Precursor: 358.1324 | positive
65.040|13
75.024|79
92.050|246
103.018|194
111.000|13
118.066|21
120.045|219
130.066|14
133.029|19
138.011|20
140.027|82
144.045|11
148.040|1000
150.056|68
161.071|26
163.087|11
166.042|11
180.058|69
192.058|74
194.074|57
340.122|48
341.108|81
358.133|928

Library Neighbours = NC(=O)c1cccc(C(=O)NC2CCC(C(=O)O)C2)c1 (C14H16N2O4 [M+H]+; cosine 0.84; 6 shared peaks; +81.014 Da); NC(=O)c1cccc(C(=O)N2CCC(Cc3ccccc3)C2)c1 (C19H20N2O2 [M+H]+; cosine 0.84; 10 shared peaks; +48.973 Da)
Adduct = [M+H]+
Formula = C19H20ClN3O2
Fragments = 148.040 C8H6NO2+, 140.027 C7H7ClN+, 120.045 C7H6NO+, 103.018 C7H3O+, 92.050 C6H6N+
Smiles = NC(=O)c1cccc(C(=O)NCC2CCN(c3ccc(Cl)cc3)C2)c1
Name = N1-{[1-(4-chlorophenyl)pyrrolidin-3-yl]methyl}benzene-1,3-dicarboxamide
Instrument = Bruker timsTOF Pro 2
Collision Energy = stepped 20/40/60 eV
Ccs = 190.5
